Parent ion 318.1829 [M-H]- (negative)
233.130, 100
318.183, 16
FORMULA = C17H25N3O3
FRAGMENTS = 233.130 C13H17N2O2-
SMILES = CC(C)NC(=O)Nc1cccc(C(=O)N2CCOCC2(C)C)c1
INSTRUMENT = Bruker timsTOF Pro 2
COLLISION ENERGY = 20 eV
CCS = 183.7
